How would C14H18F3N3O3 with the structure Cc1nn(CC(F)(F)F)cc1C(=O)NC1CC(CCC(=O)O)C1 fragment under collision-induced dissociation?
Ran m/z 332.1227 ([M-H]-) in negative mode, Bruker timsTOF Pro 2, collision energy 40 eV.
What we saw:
68.9971,11 75.0246,14 93.0460,7 [C5H5N2-] 95.0311,17 103.0309,13 123.0370,23 [C6H4FN2-] 143.0430,46 [C6H5F2N2-] 150.0681,4 163.0490,100 [C6H6F3N2-] 168.0661,9 [C8H10NO3-] 187.0313,4 212.0656,11 228.1154,13 232.0710,14 [C9H9F3N3O-] 292.1112,18 [C14H15FN3O3-] 312.1165,21 [C14H16F2N3O3-]
